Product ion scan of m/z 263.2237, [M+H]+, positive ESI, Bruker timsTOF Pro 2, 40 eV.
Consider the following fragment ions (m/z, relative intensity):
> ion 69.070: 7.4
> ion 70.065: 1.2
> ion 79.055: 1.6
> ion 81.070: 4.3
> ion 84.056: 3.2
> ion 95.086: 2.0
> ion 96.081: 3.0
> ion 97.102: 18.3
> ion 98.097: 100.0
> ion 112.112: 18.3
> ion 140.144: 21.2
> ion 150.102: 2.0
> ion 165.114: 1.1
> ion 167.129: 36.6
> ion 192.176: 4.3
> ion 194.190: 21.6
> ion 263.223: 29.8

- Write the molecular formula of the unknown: C15H26N4
- 2D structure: c1ncn(CC2CCCN(CC3CCCCC3)C2)n1
